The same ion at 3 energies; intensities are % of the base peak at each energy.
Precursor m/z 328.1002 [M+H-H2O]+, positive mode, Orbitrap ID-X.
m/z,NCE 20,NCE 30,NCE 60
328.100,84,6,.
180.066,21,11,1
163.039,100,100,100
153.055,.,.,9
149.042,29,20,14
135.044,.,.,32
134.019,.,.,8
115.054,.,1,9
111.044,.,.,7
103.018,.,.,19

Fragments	180.066 C9H10NO3+, 163.039 C9H7O3+, 149.042 C9H9S+, 135.044 C8H7O2+, 103.018 C7H3O+
Formula	C18H19NO4S
Smiles	COC(=O)c1ccc(C(=O)NCC2(O)CCCc3sccc32)cc1
